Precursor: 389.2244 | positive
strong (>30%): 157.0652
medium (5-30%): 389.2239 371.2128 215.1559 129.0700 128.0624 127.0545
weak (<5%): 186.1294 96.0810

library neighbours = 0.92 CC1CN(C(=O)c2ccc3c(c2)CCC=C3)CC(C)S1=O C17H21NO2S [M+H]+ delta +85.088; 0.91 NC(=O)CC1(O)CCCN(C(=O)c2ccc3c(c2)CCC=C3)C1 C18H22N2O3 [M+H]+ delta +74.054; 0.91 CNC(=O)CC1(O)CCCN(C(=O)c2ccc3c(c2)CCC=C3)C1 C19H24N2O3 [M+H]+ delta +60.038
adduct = [M+H]+
neutral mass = 388.2162
formula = C22H29FN2O3
smiles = C1CC(O)(CNC(=O)C(F)C(C)C)CCN1C(=O)c1ccc2c(c1)CCC=C2
name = N-{[1-(7,8-dihydronaphthalene-2-carbonyl)-4-hydroxypiperidin-4-yl]methyl}-2-fluoro-3-methylbutanamide
instrument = Bruker timsTOF Pro 2
collision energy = 20/40/60 eV combined
ccs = 203.1
